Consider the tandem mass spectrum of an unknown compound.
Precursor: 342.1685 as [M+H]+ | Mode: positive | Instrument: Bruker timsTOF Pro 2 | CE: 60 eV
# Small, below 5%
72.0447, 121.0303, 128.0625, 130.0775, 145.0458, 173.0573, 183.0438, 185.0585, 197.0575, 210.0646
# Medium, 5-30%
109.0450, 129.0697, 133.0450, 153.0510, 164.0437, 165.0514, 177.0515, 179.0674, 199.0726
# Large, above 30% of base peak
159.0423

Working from [M+H]+: M = 342.1685 - 1.0073 = 341.1612 Da.
Accurate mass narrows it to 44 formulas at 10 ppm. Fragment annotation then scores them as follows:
C13H20FN7O3 +0.2 ppm, 93%
C14H24N5O3P -1.3 ppm, 83%
C15H24ClN5O2 -1.8 ppm, 83%
C18H22F3NO2 +2.8 ppm, 99%
C16H19N7O2 +3.5 ppm, 93%
The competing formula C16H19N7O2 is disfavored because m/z 109.0450, explained by C18H22F3NO2 as C7H6F+, is not a subformula ion of it.
Top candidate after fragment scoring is C18H22F3NO2 at +2.8 ppm with RDBE 7.
Fragment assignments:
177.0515 C11H7F2+, loss of C7H16FNO2
165.0514 C10H7F2+, loss of C8H16FNO2
164.0437 C10H6F2+, loss of C8H17FNO2
159.0423 C8H6F3+, loss of C10H17NO2
109.0450 C7H6F+, loss of C11H17F2NO2
The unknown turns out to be N-({4-[3-(trifluoromethyl)phenyl]oxan-4-yl}methyl)cyclobutanecarboxamide; its formula is C18H22F3NO2 and its SMILES is C1CC(CNC(=O)C2CCC2)(c2cccc(C(F)(F)F)c2)CCO1.
